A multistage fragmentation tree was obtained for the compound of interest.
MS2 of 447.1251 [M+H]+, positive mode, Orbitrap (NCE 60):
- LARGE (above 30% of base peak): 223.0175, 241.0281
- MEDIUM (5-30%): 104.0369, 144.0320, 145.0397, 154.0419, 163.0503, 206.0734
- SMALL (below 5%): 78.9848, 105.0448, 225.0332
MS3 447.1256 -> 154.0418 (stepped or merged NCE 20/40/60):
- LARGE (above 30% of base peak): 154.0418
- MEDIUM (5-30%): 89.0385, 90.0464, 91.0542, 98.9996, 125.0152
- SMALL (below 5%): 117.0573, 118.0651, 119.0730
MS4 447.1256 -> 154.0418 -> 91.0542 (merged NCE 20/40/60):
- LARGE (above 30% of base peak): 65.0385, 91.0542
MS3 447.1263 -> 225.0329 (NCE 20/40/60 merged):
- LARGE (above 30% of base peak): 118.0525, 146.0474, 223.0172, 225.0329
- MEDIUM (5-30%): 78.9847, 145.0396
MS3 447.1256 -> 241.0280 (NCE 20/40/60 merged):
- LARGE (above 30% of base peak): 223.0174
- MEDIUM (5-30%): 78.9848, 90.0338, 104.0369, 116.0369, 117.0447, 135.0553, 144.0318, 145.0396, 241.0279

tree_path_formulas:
C21H24ClN4O3S+ -(C13H15N3O3S)-> C8H9ClN+ -(CH2ClN)-> C7H7+
C21H24ClN4O3S+ -(C12H15ClN2)-> C9H9N2O3S+
1. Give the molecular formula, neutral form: C21H23ClN4O3S
2. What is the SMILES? Cc1ccc(Cl)cc1N1CCC(CNC(=O)c2nc(S(C)(=O)=O)n3ccccc23)C1
